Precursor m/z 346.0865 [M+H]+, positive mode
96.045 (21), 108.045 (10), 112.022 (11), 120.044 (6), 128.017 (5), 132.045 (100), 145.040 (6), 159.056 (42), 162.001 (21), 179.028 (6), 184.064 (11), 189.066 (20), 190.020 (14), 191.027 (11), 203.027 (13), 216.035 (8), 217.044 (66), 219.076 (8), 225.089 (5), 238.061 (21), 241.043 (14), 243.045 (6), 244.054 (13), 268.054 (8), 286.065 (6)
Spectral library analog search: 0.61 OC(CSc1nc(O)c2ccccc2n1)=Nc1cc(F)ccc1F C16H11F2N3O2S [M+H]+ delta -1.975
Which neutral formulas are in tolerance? C16H15N3O4S (+2.6 ppm), C11H16ClN7O2S (+5.1 ppm), C9H20N3O7PS (+9.5 ppm); 92 CHNOPSFCl formulas within 10 ppm
Which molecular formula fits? C16H15N3O4S
Molecular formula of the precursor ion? C16H16N3O4S+
Top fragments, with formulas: 217.044 C11H9N2OS+, 159.056 C9H7N2O+, 96.045 C5H6NO+
Compound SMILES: COC(=O)Cn1c(SCc2cc(C)on2)nc2ccccc2c1=O
Which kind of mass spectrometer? Bruker timsTOF Pro 2
CE: 40 eV
Collision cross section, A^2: 175.0
